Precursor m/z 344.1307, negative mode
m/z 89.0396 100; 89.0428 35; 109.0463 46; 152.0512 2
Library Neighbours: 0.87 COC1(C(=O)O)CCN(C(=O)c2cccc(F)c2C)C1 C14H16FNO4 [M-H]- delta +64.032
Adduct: [M-H]-
Formula: C19H20FNO4
Fragments: 109.0463 C7H6F-, 89.0396 C7H5-
Smiles: COc1cccc(C(C)(CC(=O)O)NC(=O)c2cccc(F)c2C)c1
Instrument: Bruker timsTOF Pro 2
Collision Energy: 60 eV
Ccs: 183.1
